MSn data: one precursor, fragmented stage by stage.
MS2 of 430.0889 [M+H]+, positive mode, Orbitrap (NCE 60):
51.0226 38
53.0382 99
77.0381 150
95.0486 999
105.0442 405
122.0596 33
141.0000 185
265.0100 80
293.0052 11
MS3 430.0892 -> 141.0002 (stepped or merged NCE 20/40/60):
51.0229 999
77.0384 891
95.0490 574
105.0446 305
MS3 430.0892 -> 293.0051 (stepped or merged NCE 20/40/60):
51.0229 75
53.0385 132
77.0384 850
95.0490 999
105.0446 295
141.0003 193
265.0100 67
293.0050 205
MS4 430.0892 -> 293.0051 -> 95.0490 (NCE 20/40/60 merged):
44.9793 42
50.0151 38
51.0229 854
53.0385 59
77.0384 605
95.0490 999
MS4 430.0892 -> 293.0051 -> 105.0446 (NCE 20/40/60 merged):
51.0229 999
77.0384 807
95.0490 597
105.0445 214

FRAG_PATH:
C20H20N3O4S2+ -(C14H15N3O2S)-> C6H5O2S+
C20H20N3O4S2+ -(C8H11NO)-> C12H9N2O3S2+ -(C6H2N2O2S2)-> C6H7O+
Question: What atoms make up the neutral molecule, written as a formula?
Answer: C20H19N3O4S2
Question: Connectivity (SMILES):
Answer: n1nc(S(=O)(=O)c2ccccc2)ccc1SCC(=O)Nc1ccc(OCC)cc1
Question: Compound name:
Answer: 2-{[6-(BENZENESULFONYL)PYRIDAZIN-3-YL]SULFANYL}-N-(4-ETHOXYPHENYL)ACETAMIDE
